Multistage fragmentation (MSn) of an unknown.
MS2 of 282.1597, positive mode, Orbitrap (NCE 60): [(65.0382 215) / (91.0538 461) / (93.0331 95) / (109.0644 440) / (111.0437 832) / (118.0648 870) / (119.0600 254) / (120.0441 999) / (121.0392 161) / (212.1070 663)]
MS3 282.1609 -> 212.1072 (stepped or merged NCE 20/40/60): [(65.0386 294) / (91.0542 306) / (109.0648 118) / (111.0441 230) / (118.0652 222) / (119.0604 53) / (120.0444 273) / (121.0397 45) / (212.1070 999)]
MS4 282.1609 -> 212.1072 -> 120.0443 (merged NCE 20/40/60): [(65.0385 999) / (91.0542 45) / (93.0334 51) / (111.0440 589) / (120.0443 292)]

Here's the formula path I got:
C17H20N3O+ -(C3H6N2)-> C14H14NO+ -(C7H8)-> C7H6NO+
Which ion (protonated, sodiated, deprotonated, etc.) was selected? [M+H]+
Elemental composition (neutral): C17H19N3O
Chemotaxonomic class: Organic nitrogen compounds > Organonitrogen compounds > Amines
Suggested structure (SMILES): Cc1ccc(N(CC2=NCCN2)c2cccc(O)c2)cc1
Known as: phentolamine
